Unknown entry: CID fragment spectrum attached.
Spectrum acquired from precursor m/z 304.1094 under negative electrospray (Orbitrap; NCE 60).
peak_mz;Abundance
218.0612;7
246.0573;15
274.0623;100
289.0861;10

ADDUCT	[M-H]-
FORMULA	C18H15N3O2
SMILES	COc1ccc(-c2n[nH]c3c2cnc2ccc(OC)cc23)cc1
